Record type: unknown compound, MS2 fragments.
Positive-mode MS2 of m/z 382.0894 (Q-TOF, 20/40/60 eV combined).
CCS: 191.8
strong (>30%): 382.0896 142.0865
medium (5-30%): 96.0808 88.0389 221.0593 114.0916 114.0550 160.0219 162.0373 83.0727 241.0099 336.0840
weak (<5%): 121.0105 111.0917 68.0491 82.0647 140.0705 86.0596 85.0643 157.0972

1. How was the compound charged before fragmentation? [M+H]+
2. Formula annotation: C16H19N3O4S2
3. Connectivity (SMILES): O=C(O)CN1CCC(NS(=O)(=O)c2csc(-c3ccccc3)n2)CC1
4. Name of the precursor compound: 2-[4-(2-phenyl-1,3-thiazole-4-sulfonamido)piperidin-1-yl]acetic acid
